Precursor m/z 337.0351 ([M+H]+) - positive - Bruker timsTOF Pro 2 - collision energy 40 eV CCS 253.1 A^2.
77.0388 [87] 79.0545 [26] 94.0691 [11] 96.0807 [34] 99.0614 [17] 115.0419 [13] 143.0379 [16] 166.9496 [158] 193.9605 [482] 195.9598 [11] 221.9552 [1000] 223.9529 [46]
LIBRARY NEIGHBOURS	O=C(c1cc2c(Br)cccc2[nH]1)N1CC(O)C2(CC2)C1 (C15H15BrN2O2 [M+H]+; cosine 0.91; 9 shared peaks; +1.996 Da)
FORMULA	C15H14BrFN2O
FRAGMENTS	221.9552 C9H5BrNO+; 193.9605 C8H5BrN+; 96.0807 C6H10N+; 77.0388 C6H5+
RDBE	9
SMILES	O=C(c1cc2ccc(Br)cc2[nH]1)N1CC(F)(C2CC2)C1
NAME	6-bromo-2-(3-cyclopropyl-3-fluoroazetidine-1-carbonyl)-1H-indole
